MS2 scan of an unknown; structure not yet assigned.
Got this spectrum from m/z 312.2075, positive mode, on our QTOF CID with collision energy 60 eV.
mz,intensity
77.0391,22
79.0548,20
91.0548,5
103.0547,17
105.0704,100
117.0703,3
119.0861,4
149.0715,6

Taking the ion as [M+H]+, the neutral mass is 312.2075 - 1.0073 = 311.2002 Da.
Q: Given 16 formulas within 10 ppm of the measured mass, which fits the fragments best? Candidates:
C19H25N3O +1.5 ppm, 100%
C16H26FN3O2 -2.2 ppm, 100%
C17H30NO2P -3.8 ppm, 97%
C12H22FN9 +6.4 ppm, 97%
C16H29N3OS -9.4 ppm, 100%
Tie-break: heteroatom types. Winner C19H25N3O (+1.5 ppm, RDBE 9); runner-up C16H26FN3O2 needs more element kinds.
Reading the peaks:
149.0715 C8H9N2O+, loss of C11H17N
119.0861 C9H11+, loss of C10H15N3O
105.0704 C8H9+, loss of C11H17N3O
103.0547 C8H7+, loss of C11H19N3O
91.0548 C7H7+, loss of C12H19N3O; benzyl/tropylium
79.0548 C6H7+, loss of C13H19N3O
77.0391 C6H5+, loss of C13H21N3O; phenyl
Spectrum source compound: CC(C)Cc1ccccc1CNC(=O)c1cc(C2CC2)n(C)n1, C19H25N3O.
